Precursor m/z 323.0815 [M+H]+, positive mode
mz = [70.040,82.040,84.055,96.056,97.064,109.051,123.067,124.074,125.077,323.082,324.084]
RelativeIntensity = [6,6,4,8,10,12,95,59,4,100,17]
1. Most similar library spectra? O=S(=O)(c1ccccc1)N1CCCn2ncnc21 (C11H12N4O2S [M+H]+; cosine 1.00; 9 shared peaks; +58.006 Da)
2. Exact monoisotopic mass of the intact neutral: 322.0736
3. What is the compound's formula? C13H14N4O4S
4. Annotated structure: COC(=O)c1ccc(S(=O)(=O)N2CCCn3ncnc32)cc1
5. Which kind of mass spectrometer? Bruker timsTOF Pro 2
6. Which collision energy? 20/40/60 eV combined
7. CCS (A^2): 171.0
